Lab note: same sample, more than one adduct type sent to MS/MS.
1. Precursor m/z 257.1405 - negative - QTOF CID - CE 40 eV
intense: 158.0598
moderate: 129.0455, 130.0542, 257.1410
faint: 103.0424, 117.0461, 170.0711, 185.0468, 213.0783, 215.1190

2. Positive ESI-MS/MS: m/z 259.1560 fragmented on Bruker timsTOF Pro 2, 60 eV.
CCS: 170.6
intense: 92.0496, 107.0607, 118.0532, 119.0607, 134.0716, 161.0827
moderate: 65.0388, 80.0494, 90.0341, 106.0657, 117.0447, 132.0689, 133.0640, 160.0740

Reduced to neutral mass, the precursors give 258.1478 from 257.1405 as [M-H]-, 258.1487 from 259.1560 as [M+H]+.
Elemental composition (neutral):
C14H18N4O
Exercise: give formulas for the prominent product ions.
from the [M-H]- precursor, 158.0598 C10H8NO-; 129.0455 C8H5N2-
Proposed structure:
CCC(CC)C(=O)Nc1ccc(-c2nnc[nH]2)cc1
